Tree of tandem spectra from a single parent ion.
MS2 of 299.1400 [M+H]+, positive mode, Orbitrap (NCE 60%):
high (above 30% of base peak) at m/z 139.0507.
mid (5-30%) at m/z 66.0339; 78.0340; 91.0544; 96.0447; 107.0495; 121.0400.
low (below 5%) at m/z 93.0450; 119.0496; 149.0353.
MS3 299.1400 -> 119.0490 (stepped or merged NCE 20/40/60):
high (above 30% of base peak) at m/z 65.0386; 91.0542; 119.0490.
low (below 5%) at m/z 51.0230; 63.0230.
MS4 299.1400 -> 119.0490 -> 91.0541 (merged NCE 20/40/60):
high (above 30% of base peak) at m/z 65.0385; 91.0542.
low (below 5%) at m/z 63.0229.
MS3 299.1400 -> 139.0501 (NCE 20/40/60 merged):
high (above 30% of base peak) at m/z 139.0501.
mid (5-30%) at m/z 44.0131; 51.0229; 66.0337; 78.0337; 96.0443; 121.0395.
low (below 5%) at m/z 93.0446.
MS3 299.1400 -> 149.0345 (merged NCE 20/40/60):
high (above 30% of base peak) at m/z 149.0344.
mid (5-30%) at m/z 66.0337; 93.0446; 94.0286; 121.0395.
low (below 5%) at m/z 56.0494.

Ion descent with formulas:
C17H19N2O3+ -(C9H12N2O2)-> C8H7O+ -(CO)-> C7H7+
C17H19N2O3+ -(C11H12O)-> C6H7N2O2+
C17H19N2O3+ -(C10H14O)-> C7H5N2O2+
1. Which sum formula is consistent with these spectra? C17H18N2O3
2. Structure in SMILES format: CC1(C)CC(NC(=O)c2cc[nH]c(=O)c2)c2ccccc2O1
